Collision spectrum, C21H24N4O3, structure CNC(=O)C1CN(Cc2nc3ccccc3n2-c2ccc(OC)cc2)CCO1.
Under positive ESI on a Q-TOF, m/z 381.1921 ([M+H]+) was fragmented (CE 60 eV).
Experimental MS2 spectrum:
- abundant [30-100%]: 206.084 [C14H10N2+]
- less abundant [5-30%]: 157.098 [C7H13N2O2+] 193.077 [C13H9N2+] 194.085 [C13H10N2+] 205.077 [C14H9N2+] 221.072 [C14H9N2O+] 222.079 [C14H10N2O+] 237.103 [C15H13N2O+]
